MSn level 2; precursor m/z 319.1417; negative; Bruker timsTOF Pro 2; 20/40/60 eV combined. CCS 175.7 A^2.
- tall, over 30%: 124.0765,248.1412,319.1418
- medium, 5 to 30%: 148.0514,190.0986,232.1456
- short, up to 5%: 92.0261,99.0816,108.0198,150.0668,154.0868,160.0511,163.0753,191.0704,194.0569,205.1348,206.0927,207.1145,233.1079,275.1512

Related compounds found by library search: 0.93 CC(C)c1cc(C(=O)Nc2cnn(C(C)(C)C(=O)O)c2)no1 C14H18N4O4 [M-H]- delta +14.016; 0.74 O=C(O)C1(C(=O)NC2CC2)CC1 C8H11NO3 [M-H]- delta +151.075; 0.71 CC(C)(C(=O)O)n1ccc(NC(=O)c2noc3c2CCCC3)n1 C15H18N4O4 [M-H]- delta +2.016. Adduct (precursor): [M-H]-. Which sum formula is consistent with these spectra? C15H20N4O4. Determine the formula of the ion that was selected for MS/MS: C15H19N4O4-. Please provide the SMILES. CC(C)(C)c1cc(C(=O)Nc2cnn(C(C)(C)C(=O)O)c2)no1.
